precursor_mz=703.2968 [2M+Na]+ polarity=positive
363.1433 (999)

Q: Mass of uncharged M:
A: 340.1535
Q: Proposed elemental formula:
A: C18H20N4O3
Q: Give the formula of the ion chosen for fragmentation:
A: C36H40N8NaO6+
Q: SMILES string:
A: n1(C2CC(C(=O)O)CC2NC(=O)c2cccc3c2CCC3)ccnn1
Q: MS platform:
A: Bruker timsTOF Pro 2
Q: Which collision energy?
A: 60 eV
Q: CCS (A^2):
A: 260.8
